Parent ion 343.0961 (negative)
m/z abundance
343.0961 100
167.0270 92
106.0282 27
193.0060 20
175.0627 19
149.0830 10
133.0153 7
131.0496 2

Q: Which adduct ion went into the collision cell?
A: [M-H]-
Q: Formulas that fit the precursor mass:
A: C16H17N4O3P (-1.3 ppm), C17H17ClN4O2 (-1.8 ppm), C12H25O7PS (-7.2 ppm); 92 CHNOPSFCl formulas within 10 ppm
Q: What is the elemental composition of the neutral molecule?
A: C17H17ClN4O2
Q: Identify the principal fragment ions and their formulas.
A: 193.0060 C10H6ClO2-, 175.0627 C8H7N4O-, 167.0270 C9H8ClO-, 149.0830 C7H9N4-, 133.0153 C5HN4O-
Q: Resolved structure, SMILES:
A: c1cc(Cl)cc2c1OCCC2C(=O)Nc1nn(C(C)C)cc1C#N
Q: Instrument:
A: Bruker timsTOF Pro 2
Q: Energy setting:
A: stepped 20/40/60 eV
Q: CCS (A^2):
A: 254.5
